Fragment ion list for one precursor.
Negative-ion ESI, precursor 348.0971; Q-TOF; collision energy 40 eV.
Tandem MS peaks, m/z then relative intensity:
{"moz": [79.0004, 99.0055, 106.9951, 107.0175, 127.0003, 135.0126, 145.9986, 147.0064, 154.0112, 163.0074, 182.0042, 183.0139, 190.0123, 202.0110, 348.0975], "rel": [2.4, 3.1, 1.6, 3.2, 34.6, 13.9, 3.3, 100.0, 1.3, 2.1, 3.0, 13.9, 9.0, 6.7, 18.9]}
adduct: [M-H]-
formula: C17H14F3N3O2
smiles: c12nc(CCNC(=O)c3cc(F)c(F)c(O)c3F)cn1cccc2C
